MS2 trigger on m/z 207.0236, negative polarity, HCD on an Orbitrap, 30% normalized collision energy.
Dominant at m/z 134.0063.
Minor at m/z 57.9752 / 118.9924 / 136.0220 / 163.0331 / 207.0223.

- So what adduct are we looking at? [M-H]-
- Formula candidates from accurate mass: C7H2F2N6 (-0.1 ppm), C9H8N2O2S (+1.1 ppm), C6H9FN2O3S (-4.4 ppm); 6 CHNOPSFCl formulas within 5 ppm
- Proposed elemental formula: C9H8N2O2S
- What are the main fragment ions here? 134.0063 C7H4NS-
- Inferred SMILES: O=C(O)CNc1nc2ccccc2s1
